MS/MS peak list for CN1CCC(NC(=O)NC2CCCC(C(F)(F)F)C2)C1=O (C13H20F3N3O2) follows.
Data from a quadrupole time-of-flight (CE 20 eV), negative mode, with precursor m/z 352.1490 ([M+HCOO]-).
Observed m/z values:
#m/z,abundance
212.081,6
227.094,5
243.059,26
244.008,3
286.140,40
306.143,100
312.137,8
352.145,6
CCS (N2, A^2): 189.4
